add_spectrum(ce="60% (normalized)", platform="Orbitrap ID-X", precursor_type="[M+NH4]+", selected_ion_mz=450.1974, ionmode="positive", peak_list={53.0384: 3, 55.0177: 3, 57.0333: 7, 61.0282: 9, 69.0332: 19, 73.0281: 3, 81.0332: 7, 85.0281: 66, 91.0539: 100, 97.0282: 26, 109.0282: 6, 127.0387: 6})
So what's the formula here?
C19H28O11
Q: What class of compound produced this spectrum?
Carbohydrates and carbohydrate conjugates
Connectivity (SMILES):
OCC1OC(OCC2OC(OCc3ccccc3)C(O)C(O)C2O)C(O)C(O)C1O
Compound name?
Benzyl gentiobioside
Most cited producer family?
Rosaceae
